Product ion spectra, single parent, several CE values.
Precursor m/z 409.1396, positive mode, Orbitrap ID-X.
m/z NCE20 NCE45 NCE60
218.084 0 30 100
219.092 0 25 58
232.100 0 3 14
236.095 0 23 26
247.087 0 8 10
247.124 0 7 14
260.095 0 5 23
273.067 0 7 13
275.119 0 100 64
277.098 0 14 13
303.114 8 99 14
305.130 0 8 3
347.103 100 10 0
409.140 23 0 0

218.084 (C15H10N2+) becomes the base peak at high energy, while 347.103 (C20H15N2O4+) holds that role at low energy.
- What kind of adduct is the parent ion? [M+H]+
- Assigned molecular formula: C22H20N2O6
- Structural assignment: CCC1(O)C(=O)OCc2c1cc1n(c2=O)C(OCCO)c2cc3ccccc3nc2-1
